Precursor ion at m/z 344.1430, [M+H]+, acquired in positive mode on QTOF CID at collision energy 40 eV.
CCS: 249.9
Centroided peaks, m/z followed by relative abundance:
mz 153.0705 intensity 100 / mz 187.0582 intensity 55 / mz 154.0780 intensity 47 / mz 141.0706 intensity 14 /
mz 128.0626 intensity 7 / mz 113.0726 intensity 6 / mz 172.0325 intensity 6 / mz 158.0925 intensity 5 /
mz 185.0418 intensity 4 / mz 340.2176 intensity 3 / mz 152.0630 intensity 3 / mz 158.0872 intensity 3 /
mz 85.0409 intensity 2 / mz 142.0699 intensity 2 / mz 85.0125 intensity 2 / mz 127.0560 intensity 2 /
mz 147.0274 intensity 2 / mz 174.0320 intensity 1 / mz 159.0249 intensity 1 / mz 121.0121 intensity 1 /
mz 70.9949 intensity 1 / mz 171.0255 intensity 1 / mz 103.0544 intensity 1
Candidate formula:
C18H21N3O2S
Putative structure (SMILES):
NC1CCN(C(=O)C(=O)NC(Cc2ccccc2)c2cccs2)C1
